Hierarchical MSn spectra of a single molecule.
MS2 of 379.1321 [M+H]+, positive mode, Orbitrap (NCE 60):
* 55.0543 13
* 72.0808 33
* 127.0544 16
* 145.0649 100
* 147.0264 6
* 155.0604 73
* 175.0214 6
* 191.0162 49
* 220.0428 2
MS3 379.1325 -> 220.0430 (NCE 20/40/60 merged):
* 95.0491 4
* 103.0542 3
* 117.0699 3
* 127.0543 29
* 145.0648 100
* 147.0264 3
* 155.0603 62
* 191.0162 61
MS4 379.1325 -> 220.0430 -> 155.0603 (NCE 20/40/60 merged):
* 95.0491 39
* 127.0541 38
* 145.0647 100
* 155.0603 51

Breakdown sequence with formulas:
C18H23N2O5S+ -(C7H13NO3)-> C11H10NO2S+
FORMULA	C18H22N2O5S
SMILES	CC(C)(CNC(=O)CCNS(=O)(=O)c1ccc2ccccc2c1)C(=O)O
